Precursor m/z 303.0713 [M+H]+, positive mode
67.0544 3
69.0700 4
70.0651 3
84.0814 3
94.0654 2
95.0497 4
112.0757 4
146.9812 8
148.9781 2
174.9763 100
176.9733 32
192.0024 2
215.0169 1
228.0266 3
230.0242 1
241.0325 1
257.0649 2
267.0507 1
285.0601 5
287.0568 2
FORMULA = C13H13ClF2N2O2
NAME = 4-chloro-2,5-difluoro-N-{[(2R)-6-oxopiperidin-2-yl]methyl}benzamide
SMILES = C1(=O)CCCC(CNC(=O)c2cc(F)c(Cl)cc2F)N1
INSTRUMENT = Bruker timsTOF Pro 2
COLLISION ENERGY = 40 eV
CCS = 167.2
